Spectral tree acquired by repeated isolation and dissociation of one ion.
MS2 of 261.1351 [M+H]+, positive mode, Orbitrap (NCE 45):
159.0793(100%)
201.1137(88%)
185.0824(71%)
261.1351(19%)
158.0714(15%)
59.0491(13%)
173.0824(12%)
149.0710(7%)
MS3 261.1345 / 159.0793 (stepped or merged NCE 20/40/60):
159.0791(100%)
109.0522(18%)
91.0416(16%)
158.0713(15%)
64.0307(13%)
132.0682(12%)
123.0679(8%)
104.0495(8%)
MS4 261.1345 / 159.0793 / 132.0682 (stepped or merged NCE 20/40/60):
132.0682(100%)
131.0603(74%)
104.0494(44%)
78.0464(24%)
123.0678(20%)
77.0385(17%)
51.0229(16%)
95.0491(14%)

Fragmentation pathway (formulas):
C13H17N4O2+, minus C4H8NO2 gives C9H9N3+, minus CHN gives C8H8N2+
Formula	C13H16N4O2
Smiles	c1cncn1-c1cc(CNC(=O)C(C)OC)ccn1
